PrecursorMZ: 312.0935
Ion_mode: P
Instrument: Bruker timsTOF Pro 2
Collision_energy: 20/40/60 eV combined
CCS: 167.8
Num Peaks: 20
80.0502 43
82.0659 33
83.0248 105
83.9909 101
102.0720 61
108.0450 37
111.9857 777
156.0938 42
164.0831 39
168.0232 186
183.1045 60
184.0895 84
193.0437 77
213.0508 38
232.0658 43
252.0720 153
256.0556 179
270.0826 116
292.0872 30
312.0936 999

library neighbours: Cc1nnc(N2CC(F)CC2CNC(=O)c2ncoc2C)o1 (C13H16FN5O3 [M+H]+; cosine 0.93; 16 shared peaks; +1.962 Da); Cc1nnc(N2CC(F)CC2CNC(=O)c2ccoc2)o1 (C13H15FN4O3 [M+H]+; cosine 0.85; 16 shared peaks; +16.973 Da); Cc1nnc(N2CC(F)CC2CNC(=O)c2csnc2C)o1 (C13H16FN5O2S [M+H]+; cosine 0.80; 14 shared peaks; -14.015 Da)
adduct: [M+H]+
neutral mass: 311.0852
candidate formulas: C11H13N5O6 (-1.2 ppm), C12H14FN5O2S (+3.2 ppm), C11H18FNO6S (+7.5 ppm); 53 CHNOPSFCl formulas within 10 ppm
formula: C12H14FN5O2S
fragments: 270.0826 C10H13FN5OS+, 252.0720 C10H11FN5S+, 111.9857 C4H2NOS+
smiles: Cc1nnc(N2CC(F)CC2CNC(=O)c2cscn2)o1
